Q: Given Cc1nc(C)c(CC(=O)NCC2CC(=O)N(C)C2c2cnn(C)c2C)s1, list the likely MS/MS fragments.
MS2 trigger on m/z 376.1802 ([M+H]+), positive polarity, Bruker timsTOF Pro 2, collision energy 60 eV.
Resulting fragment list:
82.066,0.359
109.077,0.280
110.061,1.000
118.066,0.313
120.080,0.335
126.038,0.254
127.046,0.398
132.071,0.360
133.077,0.319
135.092,0.562
147.093,0.993
175.088,0.363
CCS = 187.8
